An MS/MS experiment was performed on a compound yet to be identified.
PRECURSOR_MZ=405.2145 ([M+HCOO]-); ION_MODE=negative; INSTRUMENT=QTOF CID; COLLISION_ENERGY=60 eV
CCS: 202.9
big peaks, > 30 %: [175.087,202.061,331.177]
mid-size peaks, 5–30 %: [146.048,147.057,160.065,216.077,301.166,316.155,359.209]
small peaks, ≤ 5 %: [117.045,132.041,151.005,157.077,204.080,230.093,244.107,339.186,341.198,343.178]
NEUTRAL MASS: 360.2161
PRECURSOR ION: C20H29N4O5-
NEUTRAL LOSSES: C3H6O2 (C3H6O2 (methyl acetate or propionic acid)) to 331.177
FORMULA: C19H28N4O3
RDBE: 8
SMILES: CN1CCC(=O)Nc2cc(C(=O)NCCN3CCOC(C)(C)C3)ccc21
